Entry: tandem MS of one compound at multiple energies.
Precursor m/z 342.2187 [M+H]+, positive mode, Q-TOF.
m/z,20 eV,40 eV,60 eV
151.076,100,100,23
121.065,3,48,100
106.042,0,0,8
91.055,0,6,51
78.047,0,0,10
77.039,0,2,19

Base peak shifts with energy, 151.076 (C9H11O2+) first, then 121.065 (C8H9O+) at the top of the ramp.
Q: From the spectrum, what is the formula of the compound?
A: C20H27N3O2
Q: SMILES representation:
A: COc1ccc(CNC2CCN(Cc3ccncc3)CC2)c(OC)c1
